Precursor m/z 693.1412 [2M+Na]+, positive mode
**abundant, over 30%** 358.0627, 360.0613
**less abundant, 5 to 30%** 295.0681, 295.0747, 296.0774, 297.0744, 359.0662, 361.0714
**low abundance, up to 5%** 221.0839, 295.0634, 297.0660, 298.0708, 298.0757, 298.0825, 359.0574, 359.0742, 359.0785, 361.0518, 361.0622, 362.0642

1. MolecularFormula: C17H18ClNO2S
2. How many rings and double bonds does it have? 9
3. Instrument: Bruker timsTOF Pro 2
4. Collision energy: 40 eV
5. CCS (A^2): 245.7
